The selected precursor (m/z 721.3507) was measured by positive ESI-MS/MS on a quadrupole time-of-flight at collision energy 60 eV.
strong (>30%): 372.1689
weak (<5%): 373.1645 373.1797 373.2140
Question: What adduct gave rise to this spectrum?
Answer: [2M+Na]+
Question: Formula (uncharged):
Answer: C21H23N3O2
Question: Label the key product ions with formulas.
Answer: 372.1689 C21H23N3NaO2+
Question: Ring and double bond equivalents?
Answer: 12
